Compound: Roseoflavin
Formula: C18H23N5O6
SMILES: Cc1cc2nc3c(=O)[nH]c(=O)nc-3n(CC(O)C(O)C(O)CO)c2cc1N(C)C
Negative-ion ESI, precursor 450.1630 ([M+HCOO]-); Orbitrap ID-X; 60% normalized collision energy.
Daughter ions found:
abundant [over 30%]:
59.013 [C2H3O2-],227.056,242.080
less abundant [5 to 30%]:
71.013 [C3H3O2-],241.072,256.083,270.098,271.106,286.130
low abundance [up to 5%]:
41.998 [CNO-],44.998,101.024,226.048,241.108,254.067,284.114
